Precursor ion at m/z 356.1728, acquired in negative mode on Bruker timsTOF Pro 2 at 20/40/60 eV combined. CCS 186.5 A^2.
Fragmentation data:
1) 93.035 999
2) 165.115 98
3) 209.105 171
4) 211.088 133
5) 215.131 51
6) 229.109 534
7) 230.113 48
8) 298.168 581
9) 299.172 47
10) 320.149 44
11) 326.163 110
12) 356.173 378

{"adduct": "[M-H]-", "neutral_losses": "CH2O (formaldehyde) to 326.163", "formula": "C18H23N5O3", "rdbe": "10", "smiles": "Cn1cc(N2CCN(C(=O)CNC(=O)COc3ccccc3)CC2)cn1"}
